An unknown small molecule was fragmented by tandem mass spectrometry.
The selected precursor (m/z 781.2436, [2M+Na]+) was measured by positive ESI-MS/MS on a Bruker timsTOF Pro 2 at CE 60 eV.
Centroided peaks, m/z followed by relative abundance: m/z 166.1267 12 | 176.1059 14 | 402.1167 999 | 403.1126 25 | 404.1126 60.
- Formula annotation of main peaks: 402.1167 C16H21ClF3N3NaO2+
- What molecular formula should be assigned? C16H21ClF3N3O2
- Top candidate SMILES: CC(C)(O)C1CCCN1C(=O)CCNc1ncc(C(F)(F)F)cc1Cl
